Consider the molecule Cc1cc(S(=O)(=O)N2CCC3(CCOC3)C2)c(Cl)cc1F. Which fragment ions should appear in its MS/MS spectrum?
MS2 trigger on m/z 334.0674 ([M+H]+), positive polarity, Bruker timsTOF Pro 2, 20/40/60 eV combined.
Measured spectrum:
334.0677 100 C14H18ClFNO3S+
143.0063 72 C7H5ClF+
235.9953 49 C8H8ClFNO2S+
206.9685 48 C7H5ClFO2S+
110.0727 33 C7H10O+
126.0913 31 C7H12NO+
107.0291 24 C7H4F+
82.0651 23 C5H8N+
159.0016 22
171.0129 15 C7H7O3S+
95.0492 13 C6H7O+
108.0363 13 C7H5F+
304.0571 11 C13H16ClFNO2S+
81.0698 9 C6H9+
